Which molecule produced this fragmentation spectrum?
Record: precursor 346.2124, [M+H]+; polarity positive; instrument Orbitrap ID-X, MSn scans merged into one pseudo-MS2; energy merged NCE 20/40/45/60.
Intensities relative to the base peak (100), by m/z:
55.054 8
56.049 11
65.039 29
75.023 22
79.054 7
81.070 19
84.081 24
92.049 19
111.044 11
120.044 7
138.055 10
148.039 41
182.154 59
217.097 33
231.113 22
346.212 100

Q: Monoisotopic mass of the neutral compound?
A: 345.2052
Q: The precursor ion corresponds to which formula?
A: C19H28N3O3+
Q: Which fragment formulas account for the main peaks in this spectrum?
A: 231.113 C13H15N2O2+, 217.097 C12H13N2O2+, 182.154 C11H20NO+, 148.039 C8H6NO2+, 92.049 C6H6N+, 84.081 C5H10N+, 75.023 C6H3+, 65.039 C5H5+
Q: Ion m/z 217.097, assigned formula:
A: C12H13N2O2+
Q: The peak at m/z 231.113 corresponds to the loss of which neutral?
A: C6H13NO
Q: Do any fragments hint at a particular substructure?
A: 84.081 = tetrahydropyridinium (piperidine type)
Q: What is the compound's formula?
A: C19H27N3O3
Q: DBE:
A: 8
Q: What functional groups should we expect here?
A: amide; alcohol; tertiary amine; benzene ring; piperidine
Q: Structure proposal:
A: c1cc(C(N)=O)cc(C(=O)NC2CCN(C3CCCCC3O)CC2)c1
